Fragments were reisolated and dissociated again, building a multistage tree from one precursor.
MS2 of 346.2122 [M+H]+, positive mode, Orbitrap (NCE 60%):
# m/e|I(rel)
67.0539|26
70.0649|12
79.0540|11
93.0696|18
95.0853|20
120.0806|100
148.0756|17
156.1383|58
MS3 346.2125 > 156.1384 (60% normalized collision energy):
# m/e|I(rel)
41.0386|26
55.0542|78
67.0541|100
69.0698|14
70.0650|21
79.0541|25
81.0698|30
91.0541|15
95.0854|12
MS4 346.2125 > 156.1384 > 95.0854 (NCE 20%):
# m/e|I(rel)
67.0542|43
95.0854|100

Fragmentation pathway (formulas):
C19H28N3O3+ -(C10H10N2O2)-> C9H18NO+ -(C2H7NO)-> C7H11+
FORMULA: C19H27N3O3
SMILES: CNC(=O)c1ccc(CNC(=O)N2CCC(C3CCOCC3)C2)cc1
NAME: N-{[4-(methylcarbamoyl)phenyl]methyl}-3-(oxan-4-yl)pyrrolidine-1-carboxamide
